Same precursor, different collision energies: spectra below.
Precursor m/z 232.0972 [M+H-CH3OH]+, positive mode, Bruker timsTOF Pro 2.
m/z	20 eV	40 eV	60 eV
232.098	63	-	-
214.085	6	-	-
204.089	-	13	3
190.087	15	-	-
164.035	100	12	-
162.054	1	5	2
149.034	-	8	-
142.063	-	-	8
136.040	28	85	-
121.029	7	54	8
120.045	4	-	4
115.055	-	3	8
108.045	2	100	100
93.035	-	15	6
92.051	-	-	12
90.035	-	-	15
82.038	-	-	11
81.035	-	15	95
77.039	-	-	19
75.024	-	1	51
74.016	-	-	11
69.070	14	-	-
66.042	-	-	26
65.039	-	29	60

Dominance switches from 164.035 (C8H6NO3+) to 108.045 (C6H6NO+) across the collision energy range.
FRAGMENTS	190.087 C11H12NO2+; 164.035 C8H6NO3+; 136.040 C7H6NO2+; 121.029 C7H5O2+; 108.045 C6H6NO+; 93.035 C6H5O+; 92.051 C6H6N+; 90.035 C6H4N+
FORMULA	C14H17NO4
NAME	4-[2-(1-methoxycyclobutyl)acetamido]benzoic acid
SMILES	COC1(CC(=O)Nc2ccc(C(=O)O)cc2)CCC1
